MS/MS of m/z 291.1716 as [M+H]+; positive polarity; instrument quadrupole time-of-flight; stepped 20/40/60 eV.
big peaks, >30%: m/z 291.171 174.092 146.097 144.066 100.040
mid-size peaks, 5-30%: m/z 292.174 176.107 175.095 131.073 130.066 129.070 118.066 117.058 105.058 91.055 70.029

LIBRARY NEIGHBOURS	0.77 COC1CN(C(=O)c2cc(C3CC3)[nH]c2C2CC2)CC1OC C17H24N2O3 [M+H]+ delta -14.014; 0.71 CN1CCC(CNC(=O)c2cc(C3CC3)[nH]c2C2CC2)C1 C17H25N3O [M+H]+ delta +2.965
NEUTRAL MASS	290.1630
FORMULA	C16H22N2O3
GROUPS	amide; alcohol; methoxy; pyrrolidine
SMILES	COC1CN(C(=O)c2cc(C3CC3)[nH]c2C2CC2)CC1O
